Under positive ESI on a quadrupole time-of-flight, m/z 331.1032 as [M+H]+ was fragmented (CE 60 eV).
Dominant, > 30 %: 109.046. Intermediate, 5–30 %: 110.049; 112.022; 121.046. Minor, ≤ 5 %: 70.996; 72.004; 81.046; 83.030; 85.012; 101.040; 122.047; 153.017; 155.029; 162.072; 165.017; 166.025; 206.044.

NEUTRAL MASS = 330.0951
PRECURSOR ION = C16H16FN4OS+
FRAGMENTS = 109.046 C7H6F+
DIAGNOSTIC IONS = 109.046 = fluorobenzyl
FORMULA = C16H15FN4OS
RDBE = 11
GROUPS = amide; benzene ring; pyrazole; thiazole; aryl fluoride
SMILES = s1c(Cc2ccc(F)cc2)nc(C)c1C(=O)NCc1cc[nH]n1
